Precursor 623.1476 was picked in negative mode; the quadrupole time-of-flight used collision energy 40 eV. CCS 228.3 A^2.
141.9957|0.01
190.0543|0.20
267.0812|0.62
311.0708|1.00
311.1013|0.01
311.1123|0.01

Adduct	[2M-H]-
Formula	C13H16N2O5S
Precursor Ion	C26H31N4O10S2-
Fragments	311.0708 C13H15N2O5S-, 190.0543 C7H12NO3S-
Smiles	CC12COCC1CN(S(=O)(=O)c1ccc(C(=O)O)nc1)C2
